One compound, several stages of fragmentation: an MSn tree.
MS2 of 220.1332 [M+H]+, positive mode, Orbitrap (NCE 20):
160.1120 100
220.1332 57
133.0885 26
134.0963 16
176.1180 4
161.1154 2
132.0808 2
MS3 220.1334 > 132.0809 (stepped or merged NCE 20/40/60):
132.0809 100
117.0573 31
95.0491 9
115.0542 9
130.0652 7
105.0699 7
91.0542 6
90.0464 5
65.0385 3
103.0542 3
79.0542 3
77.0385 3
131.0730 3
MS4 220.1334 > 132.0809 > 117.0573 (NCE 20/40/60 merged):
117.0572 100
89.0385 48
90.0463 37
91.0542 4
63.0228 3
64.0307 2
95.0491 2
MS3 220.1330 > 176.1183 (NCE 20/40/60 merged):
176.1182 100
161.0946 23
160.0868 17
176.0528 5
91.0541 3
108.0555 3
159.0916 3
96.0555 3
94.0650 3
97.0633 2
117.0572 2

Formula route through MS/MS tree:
C13H18NO2+ -(C4H8O2)-> C9H10N+ -(CH3)-> C8H7N+
C13H18NO2+ -(CH2NO)-> C12H16O+
FORMULA	C13H17NO2
SMILES	CC(CC(=O)O)N1CCCc2ccccc21
